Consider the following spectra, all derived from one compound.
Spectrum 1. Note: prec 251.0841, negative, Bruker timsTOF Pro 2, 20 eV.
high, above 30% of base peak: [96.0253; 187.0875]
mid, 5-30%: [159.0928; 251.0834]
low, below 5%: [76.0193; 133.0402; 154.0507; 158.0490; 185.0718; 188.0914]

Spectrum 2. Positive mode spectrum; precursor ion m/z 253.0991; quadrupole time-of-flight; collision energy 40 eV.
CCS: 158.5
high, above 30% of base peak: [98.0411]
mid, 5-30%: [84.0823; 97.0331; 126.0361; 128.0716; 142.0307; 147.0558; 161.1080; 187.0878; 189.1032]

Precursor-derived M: 252.0914 from 251.0841 as [M-H]-; 252.0918 from 253.0991 as [M+H]+.
formula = C12H13FN2O3
fragments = from the [M-H]- precursor, 187.0875 C11H11N2O-; 185.0718 C11H9N2O-; 159.0928 C10H11N2-; 158.0490 C9H6N2O-; 96.0253 C5H3FN-
smiles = O=C(O)C1CCCCN1C(=O)c1ccncc1F
